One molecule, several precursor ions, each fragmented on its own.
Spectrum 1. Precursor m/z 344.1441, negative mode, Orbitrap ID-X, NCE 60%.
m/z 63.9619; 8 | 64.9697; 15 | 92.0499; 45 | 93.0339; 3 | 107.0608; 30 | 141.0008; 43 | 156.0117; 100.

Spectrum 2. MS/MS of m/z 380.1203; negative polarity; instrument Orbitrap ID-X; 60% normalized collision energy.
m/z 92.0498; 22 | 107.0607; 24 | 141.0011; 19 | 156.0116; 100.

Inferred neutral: 345.1514 from 344.1441 as [M-H]-, 345.1509 from 380.1203 as [M+Cl]-
MolecularFormula: C18H23N3O2S
Which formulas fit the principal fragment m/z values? from the [M-H]- precursor, 107.0608 C6H7N2-, 92.0499 C6H6N-, 64.9697 HO2S-, 63.9619 O2S-
Which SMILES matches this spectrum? c1cccc(S(=O)(=O)NCC2CCN(c3ccnc(C)c3)CC2)c1
